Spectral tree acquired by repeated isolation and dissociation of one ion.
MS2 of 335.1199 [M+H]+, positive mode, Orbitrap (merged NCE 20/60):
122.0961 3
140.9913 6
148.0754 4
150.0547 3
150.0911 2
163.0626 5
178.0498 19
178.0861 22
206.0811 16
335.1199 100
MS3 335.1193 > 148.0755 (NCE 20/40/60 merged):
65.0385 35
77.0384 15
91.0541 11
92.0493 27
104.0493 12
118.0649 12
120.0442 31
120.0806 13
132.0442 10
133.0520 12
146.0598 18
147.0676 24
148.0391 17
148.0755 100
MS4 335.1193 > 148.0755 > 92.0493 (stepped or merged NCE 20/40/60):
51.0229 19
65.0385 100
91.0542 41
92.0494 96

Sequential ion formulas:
C17H17F2N2O3+ -(C8H7F2NO2)-> C9H10NO+ -(C3H4O)-> C6H6N+
Question: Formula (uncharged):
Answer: C17H16F2N2O3
Question: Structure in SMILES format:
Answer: COc1cc(=O)n2c(c1C(=O)Nc1cc(F)cc(F)c1)CCCC2
